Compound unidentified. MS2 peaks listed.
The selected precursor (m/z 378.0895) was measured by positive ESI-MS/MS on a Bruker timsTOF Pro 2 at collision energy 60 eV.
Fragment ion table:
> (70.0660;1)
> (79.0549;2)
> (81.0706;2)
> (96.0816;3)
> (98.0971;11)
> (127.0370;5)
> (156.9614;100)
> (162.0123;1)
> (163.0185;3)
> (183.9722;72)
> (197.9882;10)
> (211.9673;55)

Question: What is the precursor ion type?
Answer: [M+H]+
Question: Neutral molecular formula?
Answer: C17H17Cl2N5O
Question: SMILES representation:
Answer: O=C(c1cc2c(Cl)c(Cl)ccc2[nH]1)N1CCCC(Cn2ccnn2)C1
